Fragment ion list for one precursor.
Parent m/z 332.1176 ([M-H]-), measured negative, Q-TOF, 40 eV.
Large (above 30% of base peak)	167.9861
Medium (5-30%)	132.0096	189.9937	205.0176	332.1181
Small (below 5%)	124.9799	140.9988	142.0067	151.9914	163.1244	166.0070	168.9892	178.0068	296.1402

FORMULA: C17H20ClN3O2
SMILES: Cn1cc(C(=O)Nc2ccc(Cl)cc2O)c(C2CCCCC2)n1
